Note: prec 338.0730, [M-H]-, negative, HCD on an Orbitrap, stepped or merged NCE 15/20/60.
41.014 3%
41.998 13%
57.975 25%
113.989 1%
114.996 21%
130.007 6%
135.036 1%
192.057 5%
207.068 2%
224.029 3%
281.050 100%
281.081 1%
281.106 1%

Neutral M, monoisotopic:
339.0801
Elemental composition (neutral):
C13H14FN5O3S
Fragment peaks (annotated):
281.050 C11H10FN4O2S-; 114.996 C3H3N2OS-; 57.975 CNS-; 41.998 CNO-
What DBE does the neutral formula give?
9
Give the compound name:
N-[({5-[(4-fluoroanilino)methyl]-1,3,4-oxadiazol-2-yl}sulfanyl)acetyl]-N'-methylurea
Compound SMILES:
CNC(=O)NC(=O)CSc1nnc(CNc2ccc(F)cc2)o1
